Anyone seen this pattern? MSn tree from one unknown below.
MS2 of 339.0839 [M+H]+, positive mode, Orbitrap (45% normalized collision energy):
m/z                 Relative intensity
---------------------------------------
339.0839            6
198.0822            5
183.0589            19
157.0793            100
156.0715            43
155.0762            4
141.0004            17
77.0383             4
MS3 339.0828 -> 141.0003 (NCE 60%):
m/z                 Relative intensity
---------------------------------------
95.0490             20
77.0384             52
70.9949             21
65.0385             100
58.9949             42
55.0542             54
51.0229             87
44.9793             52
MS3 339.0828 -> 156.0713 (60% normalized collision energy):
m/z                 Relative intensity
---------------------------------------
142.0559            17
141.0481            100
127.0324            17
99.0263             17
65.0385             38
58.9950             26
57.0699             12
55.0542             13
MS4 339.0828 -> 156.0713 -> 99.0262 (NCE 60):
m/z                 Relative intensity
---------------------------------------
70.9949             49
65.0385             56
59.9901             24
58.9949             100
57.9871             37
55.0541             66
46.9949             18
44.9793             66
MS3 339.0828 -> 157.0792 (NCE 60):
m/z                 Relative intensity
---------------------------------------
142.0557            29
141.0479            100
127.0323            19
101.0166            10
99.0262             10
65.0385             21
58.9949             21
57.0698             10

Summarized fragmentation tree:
C15H19N2O3S2+ -(C9H14N2OS)-> C6H5O2S+
C15H19N2O3S2+ -(C8H7O3S)-> C7H12N2S+ -(C2H5N2)-> C5H7S+
C15H19N2O3S2+ -(C8H6O3S)-> C7H13N2S+
Molecular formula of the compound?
C15H18N2O3S2
Q: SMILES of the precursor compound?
CC(C)(C)c1csc(NC(=O)CS(=O)(=O)c2ccccc2)n1
